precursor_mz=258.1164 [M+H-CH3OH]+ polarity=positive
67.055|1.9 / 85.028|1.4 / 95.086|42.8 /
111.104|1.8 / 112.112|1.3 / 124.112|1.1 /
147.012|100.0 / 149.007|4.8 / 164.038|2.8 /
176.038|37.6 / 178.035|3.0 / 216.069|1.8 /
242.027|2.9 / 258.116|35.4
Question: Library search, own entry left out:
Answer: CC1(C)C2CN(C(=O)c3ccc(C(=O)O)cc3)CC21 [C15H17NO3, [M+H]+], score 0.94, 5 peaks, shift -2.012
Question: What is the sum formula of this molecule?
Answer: C13H23NO4S
Question: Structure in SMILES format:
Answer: COC1CCN(C(=O)C2(S(C)(=O)=O)CC2)CC1(C)C
Question: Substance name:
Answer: 1-(1-methanesulfonylcyclopropanecarbonyl)-4-methoxy-3,3-dimethylpiperidine
Question: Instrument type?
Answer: Bruker timsTOF Pro 2
Question: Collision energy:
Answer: 20 eV
Question: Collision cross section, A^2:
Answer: 154.8
